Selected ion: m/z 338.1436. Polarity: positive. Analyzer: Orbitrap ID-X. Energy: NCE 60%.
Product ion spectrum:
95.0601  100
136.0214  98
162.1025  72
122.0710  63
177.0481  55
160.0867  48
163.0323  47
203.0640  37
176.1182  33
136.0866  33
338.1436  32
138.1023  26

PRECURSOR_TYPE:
[M+H]+
Anyone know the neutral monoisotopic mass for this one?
337.1361
Precursor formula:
C18H20N5S+
Assign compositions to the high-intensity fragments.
203.0640 C11H11N2S+; 177.0481 C9H9N2S+; 163.0323 C8H7N2S+; 162.1025 C9H12N3+; 160.0867 C9H10N3+; 136.0214 C7H6NS+; 122.0710 C6H8N3+; 95.0601 C5H7N2+
What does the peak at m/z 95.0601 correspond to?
C5H7N2+
Identify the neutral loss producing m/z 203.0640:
C7H9N3
Which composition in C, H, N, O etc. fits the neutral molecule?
C18H19N5S
How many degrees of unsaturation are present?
12
Which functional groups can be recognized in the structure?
benzene ring; pyrrolidine; thiazole
Enter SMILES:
C12CN(c3ccc(C)nn3)CC1CN(c1nc3ccccc3s1)C2
